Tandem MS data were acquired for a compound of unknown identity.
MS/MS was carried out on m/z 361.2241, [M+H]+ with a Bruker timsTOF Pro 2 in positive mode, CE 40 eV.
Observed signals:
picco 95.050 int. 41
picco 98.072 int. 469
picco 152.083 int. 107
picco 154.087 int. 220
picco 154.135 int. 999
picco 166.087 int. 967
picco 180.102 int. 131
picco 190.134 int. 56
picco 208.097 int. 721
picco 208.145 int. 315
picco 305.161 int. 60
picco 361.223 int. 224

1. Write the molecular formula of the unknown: C19H28N4O3
2. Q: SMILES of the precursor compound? Cn1nc(C(C)(C)C)cc1NC(=O)CCN1C(=O)C2CCCCC2C1=O
